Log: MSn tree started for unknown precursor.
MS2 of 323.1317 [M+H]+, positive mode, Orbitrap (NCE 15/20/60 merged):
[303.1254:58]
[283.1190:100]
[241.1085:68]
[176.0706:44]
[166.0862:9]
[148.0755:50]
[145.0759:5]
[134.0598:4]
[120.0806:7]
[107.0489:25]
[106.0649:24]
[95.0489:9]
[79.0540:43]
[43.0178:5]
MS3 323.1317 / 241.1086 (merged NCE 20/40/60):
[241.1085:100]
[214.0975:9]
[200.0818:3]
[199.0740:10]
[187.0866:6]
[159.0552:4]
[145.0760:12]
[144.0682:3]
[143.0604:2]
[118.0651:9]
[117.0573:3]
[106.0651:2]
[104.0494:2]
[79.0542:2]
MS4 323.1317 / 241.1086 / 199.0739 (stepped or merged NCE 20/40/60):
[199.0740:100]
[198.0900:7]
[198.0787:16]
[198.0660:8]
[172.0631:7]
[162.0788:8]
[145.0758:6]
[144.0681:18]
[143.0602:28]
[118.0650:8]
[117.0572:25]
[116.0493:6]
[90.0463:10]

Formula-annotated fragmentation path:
C15H17F2N4O2+, minus C2H4F2O gives C13H13N4O+, minus C2H4N gives C11H9N3O+
Elemental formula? C15H16F2N4O2. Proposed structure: CC(=O)Nc1cc(C(=O)Nc2cnn(C)c2C(F)F)ccc1C.
